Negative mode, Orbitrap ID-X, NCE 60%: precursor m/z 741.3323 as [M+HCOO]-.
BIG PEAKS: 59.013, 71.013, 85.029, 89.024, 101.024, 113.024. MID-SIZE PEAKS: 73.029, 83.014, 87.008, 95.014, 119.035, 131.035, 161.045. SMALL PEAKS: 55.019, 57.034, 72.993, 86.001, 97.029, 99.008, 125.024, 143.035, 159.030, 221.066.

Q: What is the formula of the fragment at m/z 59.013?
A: C2H3O2-
Q: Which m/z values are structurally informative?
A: 113.024 = hexuronic-acid or hexose ring fragment, 59.013 = acetate or sugar cross-ring ion
Q: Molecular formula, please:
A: C35H52O14
Q: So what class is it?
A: Steroids and steroid derivatives / Steroidal glycosides
Q: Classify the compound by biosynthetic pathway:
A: Terpenoids; Steroids
Q: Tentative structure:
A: CC12CCC(OC3OC(CO)C(O)C(O)C3OC3OC(CO)C(O)C(O)C3O)CC1=CCC1C2CCC2(C)C(C3=CC(=O)OC3)CCC12O
Q: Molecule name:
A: Xysmalorin
